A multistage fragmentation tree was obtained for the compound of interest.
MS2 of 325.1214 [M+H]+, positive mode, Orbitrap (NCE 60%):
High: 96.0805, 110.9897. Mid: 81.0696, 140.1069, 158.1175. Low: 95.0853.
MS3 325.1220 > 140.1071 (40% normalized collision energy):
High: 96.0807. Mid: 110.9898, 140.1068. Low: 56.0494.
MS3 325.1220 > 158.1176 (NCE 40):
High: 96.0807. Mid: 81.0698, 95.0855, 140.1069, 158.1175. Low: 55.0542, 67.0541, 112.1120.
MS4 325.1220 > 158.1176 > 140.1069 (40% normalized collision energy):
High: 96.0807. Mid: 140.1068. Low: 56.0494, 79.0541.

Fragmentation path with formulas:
C15H21N2O4S+ -(C7H7NO3S)-> C8H14NO+
C15H21N2O4S+ -(C7H5NO2S)-> C8H16NO2+ -(H2O)-> C8H14NO+
Formula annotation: C15H20N2O4S. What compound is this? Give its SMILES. O=C(NCC(=O)N1CCCC(CCC(=O)O)C1)c1cccs1.
